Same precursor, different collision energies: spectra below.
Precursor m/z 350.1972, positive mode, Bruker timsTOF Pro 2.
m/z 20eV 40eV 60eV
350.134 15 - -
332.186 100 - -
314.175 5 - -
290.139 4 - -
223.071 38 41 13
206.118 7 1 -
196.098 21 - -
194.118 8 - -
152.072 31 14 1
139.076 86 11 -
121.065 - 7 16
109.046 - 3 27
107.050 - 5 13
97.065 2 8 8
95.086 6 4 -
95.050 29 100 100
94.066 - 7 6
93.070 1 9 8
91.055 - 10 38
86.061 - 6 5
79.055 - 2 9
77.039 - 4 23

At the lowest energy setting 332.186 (C19H26NO4+) is the base peak; at the highest, 95.050 (C6H7O+) is.
1. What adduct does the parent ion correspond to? [M+H]+
2. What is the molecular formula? C19H27NO5
3. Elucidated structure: CC(C)c1ccccc1OCC(=O)NCC(C(=O)O)C1CCOCC1
4. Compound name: 2-(oxan-4-yl)-3-{2-[2-(propan-2-yl)phenoxy]acetamido}propanoic acid
